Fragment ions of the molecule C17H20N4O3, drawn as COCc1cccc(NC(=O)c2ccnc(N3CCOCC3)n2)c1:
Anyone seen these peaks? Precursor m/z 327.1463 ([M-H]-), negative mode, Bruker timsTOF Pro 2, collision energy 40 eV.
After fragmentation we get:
67.0304	22
77.0144	46	C4HN2-
92.0268	20	C4H2N3-
93.0465	40
95.0257	999
119.0475	21
120.0565	91	C6H6N3-
134.0719	27	C7H8N3-
164.0826	78	C8H10N3O-
258.0877	25
327.1472	114	C17H19N4O3-
CCS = 189.5
